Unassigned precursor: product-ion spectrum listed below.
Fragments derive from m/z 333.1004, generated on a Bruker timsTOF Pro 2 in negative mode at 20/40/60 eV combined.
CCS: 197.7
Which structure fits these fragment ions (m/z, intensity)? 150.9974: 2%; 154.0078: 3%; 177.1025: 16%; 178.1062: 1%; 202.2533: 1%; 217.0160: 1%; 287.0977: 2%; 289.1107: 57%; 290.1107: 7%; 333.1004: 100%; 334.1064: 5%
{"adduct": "[M-H]-", "formula": "C17H19ClN2O3", "smiles": "CC1CCCC(C(=O)O)N1Cc1coc(-c2cccc(Cl)c2)n1", "name": "rac-(2R,6R)-1-{[2-(3-chlorophenyl)-1,3-oxazol-4-yl]methyl}-6-methylpiperidine-2-carboxylic acid"}
